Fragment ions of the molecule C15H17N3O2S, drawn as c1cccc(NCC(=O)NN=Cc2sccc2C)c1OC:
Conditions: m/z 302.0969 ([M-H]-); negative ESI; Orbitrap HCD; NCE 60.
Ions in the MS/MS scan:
peak 41.9980 / 999, peak 63.9619 / 181, peak 96.0033 / 144, peak 118.0292 / 119, peak 120.0448 / 633, peak 139.0331 / 69, peak 145.0399 / 90, peak 163.0506 / 93
